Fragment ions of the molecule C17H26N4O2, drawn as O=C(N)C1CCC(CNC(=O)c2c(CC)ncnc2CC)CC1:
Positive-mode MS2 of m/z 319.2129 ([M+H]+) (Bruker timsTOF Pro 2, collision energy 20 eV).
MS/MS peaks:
high (> 30 %): [319.2134 [C17H27N4O2+], 274.1917 [C16H24N3O+], 163.0870 [C9H11N2O+]]
mid (5–30 %): [180.1138 [C9H14N3O+]]
low (≤ 5 %): [302.1869 [C17H24N3O2+]]
